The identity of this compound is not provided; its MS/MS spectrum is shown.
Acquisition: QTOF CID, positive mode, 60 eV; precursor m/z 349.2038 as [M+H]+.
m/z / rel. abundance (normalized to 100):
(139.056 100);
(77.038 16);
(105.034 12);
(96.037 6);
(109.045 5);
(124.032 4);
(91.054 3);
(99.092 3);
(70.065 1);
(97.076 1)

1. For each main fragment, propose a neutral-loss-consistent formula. 139.056 C8H8FO+, 109.045 C7H6F+, 105.034 C7H5O+, 96.037 C6H5F+, 77.038 C6H5+
2. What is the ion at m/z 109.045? C7H6F+
3. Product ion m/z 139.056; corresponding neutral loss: C10H18N4O
4. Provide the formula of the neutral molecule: C18H25FN4O2
5. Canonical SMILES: COc1ccc(CN2CCN(Cc3nnc(C(C)C)o3)CC2)cc1F
6. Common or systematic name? 1-[(3-fluoro-4-methoxyphenyl)methyl]-4-{[5-(propan-2-yl)-1,3,4-oxadiazol-2-yl]methyl}piperazine
